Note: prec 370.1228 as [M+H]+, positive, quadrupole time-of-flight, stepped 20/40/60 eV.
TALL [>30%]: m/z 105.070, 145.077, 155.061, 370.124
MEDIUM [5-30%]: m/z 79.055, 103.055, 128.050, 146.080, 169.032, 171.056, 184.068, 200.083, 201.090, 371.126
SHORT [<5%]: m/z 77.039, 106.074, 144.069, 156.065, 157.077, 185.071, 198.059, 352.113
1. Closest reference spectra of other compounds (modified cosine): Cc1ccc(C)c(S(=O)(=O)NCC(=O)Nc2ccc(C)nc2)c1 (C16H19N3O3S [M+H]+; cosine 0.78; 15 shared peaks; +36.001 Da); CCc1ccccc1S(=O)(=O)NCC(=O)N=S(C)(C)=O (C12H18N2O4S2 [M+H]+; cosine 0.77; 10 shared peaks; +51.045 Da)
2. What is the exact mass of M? 369.1147
3. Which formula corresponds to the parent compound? C19H19N3O3S
4. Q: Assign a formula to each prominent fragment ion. 200.083 C11H10N3O+, 184.068 C8H12N2OS+, 155.061 C10H7N2+, 145.077 C9H9N2+, 105.070 C8H9+
5. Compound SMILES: Cc1ccc(C)c(S(=O)(=O)NCC(=O)Nc2cccc3cccnc23)c1
